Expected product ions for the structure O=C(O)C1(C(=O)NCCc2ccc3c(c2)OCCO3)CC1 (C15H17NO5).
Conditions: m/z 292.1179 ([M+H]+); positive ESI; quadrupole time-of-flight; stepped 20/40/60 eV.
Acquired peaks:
mz,intensity
91.0549,26
95.0134,2
107.0497,4
113.0236,3
115.0546,2
117.0703,2
119.0496,7
120.0572,3
149.0603,4
161.0600,2
163.0761,100
188.0720,3
206.0819,64
256.0977,7
274.1078,25
292.1189,13
CCS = 163.0
